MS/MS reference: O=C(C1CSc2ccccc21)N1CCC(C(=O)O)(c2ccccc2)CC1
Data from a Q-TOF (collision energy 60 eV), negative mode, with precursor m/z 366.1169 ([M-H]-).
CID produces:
+++ over 30% at m/z 135.0271.
++ 5 to 30% at m/z 133.0123; 163.0160; 163.0223.
